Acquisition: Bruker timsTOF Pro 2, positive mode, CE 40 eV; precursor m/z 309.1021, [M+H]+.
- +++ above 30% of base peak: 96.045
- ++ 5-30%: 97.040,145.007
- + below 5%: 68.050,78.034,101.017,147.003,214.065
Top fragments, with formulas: 145.007 C4H5N2O2S+; 96.045 C5H6NO+. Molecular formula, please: C13H16N4O3S. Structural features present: sulfonamide; pyridine; pyrrolidine; pyrazole. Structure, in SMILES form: Cn1nccc1S(=O)(=O)N1CCC(Oc2cccnc2)C1. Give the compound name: 3-({1-[(1-methyl-1H-pyrazol-5-yl)sulfonyl]pyrrolidin-3-yl}oxy)pyridine.
